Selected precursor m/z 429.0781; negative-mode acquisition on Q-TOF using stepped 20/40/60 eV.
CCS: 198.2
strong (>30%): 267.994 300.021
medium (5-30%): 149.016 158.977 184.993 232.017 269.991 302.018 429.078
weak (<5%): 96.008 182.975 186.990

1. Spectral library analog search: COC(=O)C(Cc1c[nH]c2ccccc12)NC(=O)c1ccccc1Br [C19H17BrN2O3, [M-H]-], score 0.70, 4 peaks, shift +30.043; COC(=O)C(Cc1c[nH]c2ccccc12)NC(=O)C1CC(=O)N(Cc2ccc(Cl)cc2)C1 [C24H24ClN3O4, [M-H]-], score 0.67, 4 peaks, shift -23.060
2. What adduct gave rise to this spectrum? [M-H]-
3. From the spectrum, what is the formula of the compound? C22H20Cl2N2O3
4. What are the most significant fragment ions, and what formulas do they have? 300.021 C13H12Cl2NO3-, 267.994 C12H8Cl2NO2-, 184.993 C9H7Cl2-, 158.977 C7H5Cl2-, 149.016 C9H6Cl-
5. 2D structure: COC(=O)C(Cc1c[nH]c2ccccc12)NC(=O)C1CC1c1ccc(Cl)cc1Cl
6. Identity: methyl (2S)-2-{[2-(2,4-dichlorophenyl)cyclopropyl]formamido}-3-(1H-indol-3-yl)propanoate
